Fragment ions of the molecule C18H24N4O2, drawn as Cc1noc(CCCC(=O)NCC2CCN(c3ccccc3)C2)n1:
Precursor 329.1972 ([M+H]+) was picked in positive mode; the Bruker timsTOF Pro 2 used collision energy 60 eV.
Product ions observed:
69.034 11 C4H5O+
77.039 53 C6H5+
79.054 13 C6H7+
83.024 29 C3H3N2O+
91.055 11 C7H7+
97.076 7 C5H9N2+
104.050 50 C7H6N+
106.066 100 C7H8N+
111.056 18 C5H7N2O+
117.058 10 C8H7N+
118.066 22 C8H8N+
125.072 14 C6H9N2O+
130.066 25 C9H8N+
132.081 29 C9H10N+
143.074 14 C10H9N+
144.082 22 C10H10N+
145.089 20 C10H11N+
146.097 17 C10H12N+
158.097 41 C11H12N+
160.113 38 C11H14N+
